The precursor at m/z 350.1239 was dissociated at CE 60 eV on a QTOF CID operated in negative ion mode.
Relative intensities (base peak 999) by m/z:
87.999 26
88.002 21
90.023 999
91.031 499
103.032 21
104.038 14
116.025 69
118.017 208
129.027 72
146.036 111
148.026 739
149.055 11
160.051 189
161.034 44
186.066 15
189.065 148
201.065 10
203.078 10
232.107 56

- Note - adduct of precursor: [M-H]-
- Neutral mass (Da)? 351.1307
- Name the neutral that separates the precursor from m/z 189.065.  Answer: C8H7N3O
- Formula: C16H16F3N5O
- Double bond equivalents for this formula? 10
- Anyone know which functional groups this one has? amide, nitrile, imidazole, trifluoromethyl
- Output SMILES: c1(C(F)(F)F)cn2c(n1)CCC(CN(C)C(=O)c1c[nH]c(C#N)c1)C2
